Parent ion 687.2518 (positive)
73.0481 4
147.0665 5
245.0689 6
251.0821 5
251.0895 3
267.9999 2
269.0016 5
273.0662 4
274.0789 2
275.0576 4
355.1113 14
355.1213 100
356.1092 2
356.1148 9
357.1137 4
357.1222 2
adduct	[2M+Na]+
formula	C16H20N4O2S
groups	amide; piperidine; thiazole
smiles	O=C(CCc1nc(C2CC2)no1)N1CCCCC1c1nccs1
instrument	Bruker timsTOF Pro 2
collision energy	60 eV
ccs	243.4
